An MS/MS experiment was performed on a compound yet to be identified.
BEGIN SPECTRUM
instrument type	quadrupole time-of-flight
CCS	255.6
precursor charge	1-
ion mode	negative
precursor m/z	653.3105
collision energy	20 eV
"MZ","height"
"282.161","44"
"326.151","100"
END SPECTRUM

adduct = [2M-H]-
neutral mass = 327.1583
fragments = 326.151 C18H20N3O3-; 282.161 C17H20N3O-
formula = C18H21N3O3
name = 2-(1-methyl-1H-pyrazol-5-yl)-2-[2-(1,2,3,4-tetrahydronaphthalen-1-yl)acetamido]acetic acid
smiles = Cn1nccc1C(NC(=O)CC1CCCc2ccccc21)C(=O)O
